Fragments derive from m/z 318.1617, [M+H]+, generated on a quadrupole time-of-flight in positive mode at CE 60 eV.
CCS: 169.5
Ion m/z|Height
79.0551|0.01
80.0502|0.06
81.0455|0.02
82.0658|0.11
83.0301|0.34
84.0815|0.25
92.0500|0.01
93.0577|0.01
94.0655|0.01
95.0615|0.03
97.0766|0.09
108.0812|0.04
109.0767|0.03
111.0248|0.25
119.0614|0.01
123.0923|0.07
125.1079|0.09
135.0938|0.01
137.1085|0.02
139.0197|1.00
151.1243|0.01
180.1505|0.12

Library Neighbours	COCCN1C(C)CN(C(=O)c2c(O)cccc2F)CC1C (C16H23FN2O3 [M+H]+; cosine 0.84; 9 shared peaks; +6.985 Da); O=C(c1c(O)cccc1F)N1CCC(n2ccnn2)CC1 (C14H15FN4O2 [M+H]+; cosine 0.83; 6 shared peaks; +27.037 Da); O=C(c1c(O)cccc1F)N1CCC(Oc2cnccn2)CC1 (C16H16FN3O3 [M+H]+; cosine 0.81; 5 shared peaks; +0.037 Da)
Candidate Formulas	C17H20FN3O2 (+1.5 ppm), C11H26Cl2FN5 (-1.6 ppm), C12H21ClFN7 (+4.2 ppm), C12H23N5O3S (+7.1 ppm), C15H19F4N3 (+9.2 ppm); 30 CHNOPSFCl formulas within 10 ppm
Formula	C17H20FN3O2
Precursor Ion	C17H21FN3O2+
Diagnostic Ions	84.0815 = tetrahydropyridinium (piperidine type)
Smiles	C1CC(c2cnn(CC)c2)CCN1C(=O)c1ccc(F)cc1O
